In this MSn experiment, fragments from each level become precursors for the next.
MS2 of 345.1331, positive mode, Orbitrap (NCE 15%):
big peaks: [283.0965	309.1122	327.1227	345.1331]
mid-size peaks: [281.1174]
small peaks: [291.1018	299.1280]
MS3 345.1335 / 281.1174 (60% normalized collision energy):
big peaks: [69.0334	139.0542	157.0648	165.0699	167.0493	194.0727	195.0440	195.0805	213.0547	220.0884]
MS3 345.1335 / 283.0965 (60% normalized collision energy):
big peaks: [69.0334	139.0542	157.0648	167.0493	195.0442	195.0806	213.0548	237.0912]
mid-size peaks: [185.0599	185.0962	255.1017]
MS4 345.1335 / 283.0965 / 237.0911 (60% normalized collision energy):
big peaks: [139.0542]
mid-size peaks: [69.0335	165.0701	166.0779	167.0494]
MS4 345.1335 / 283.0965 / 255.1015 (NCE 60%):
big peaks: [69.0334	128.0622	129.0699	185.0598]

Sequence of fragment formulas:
C19H21O6+, minus CH4O3 gives C18H17O3+
C19H21O6+, minus C2H6O2 gives C17H15O4+, minus CH2O2 gives C16H13O2+
C19H21O6+, minus C2H6O2 gives C17H15O4+, minus CO gives C16H15O3+
{"adduct": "[M+H]+", "formula": "C19H20O6", "name": "Elmycin A", "smiles": "CC1CC(=O)C2=C(C1)CC(O)C1(O)C2C(=O)c2cccc(O)c2C1O"}
